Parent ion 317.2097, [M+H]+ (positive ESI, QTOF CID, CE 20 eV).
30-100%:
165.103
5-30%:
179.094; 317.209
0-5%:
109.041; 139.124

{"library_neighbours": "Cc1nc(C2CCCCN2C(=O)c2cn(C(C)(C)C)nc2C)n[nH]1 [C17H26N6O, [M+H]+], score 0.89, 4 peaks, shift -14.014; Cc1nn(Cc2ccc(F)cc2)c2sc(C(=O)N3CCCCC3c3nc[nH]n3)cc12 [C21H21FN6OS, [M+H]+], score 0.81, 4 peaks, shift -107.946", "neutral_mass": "316.2012", "formula": "C16H24N6O", "precursor_ion": "C16H25N6O+", "fragments": "179.094 C8H11N4O+; 165.103 C9H13N2O+; 139.124 C8H15N2+", "groups": "amide; pyrrolidine; pyrazole", "smiles": "CCCCn1cc(C(=O)N2CCCC2c2n[nH]c(C)n2)c(C)n1"}
